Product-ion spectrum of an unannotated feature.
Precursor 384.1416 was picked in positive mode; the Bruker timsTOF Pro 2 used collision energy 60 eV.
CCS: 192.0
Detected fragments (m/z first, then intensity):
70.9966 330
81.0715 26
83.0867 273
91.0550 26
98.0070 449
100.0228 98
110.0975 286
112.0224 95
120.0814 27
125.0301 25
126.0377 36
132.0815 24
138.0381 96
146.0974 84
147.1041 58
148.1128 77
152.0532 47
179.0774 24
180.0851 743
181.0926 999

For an [M+H]+ ion, the uncharged species has mass 384.1416 - 1.0073 = 383.1343 Da.
10 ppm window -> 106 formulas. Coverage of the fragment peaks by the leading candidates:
C25H21NOS -0.2 ppm, 100%
C9H18F5N7O4 +0.7 ppm, 100%
C17H25N3O3S2 +1.5 ppm, 100%
C20H21F4NS +3.2 ppm, 100%
C12H17F4N7O3 +3.7 ppm, 100%
Equal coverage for C17H25N3O3S2 and C25H21NOS in the MS/MS; the formula we report is C17H25N3O3S2 (+1.5 ppm, RDBE 7).
Consistent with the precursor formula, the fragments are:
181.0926 C10H15NS+, loss of C7H11N2O3S
180.0851 C10H14NS+, loss of C7H12N2O3S
138.0381 C7H8NS+, loss of C10H18N2O3S
112.0224 C5H6NS+, loss of C12H20N2O3S
100.0228 C4H6NS+, loss of C13H20N2O3S
98.0070 C4H4NS+, loss of C13H22N2O3S
83.0867 C6H11+, loss of C11H15N3O3S2
Substructures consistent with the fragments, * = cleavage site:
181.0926 *Cc1csc(C2CCCCC2)n1
180.0851 *Cc1csc(C2CCCCC2)n1
100.0228 *Cc1csc(*)n1
98.0070 *Cc1csc(*)n1
Structure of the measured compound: 5-tert-butyl-3-{[(2-cyclohexyl-1,3-thiazol-4-yl)methanesulfonyl]methyl}-1,2,4-oxadiazole, C17H25N3O3S2, CC(C)(C)c1nc(CS(=O)(=O)Cc2csc(C3CCCCC3)n2)no1.
